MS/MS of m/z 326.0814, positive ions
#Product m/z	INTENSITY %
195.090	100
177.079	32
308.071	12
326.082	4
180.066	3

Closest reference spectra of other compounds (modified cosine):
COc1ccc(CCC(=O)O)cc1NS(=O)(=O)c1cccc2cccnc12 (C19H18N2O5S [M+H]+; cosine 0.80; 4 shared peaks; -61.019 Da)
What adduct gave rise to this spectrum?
[M+H]+
Write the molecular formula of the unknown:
C13H15N3O5S
Q: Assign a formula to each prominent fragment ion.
308.071 C13H14N3O4S+, 180.066 C9H10NO3+, 177.079 C10H11NO2+
Neutral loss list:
H2O (water) to 308.071
Record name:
3-[3-(1H-imidazole-4-sulfonamido)-4-methoxyphenyl]propanoic acid
Give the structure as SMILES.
COc1ccc(CCC(=O)O)cc1NS(=O)(=O)c1c[nH]cn1
Instrument:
Bruker timsTOF Pro 2
Collision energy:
20 eV
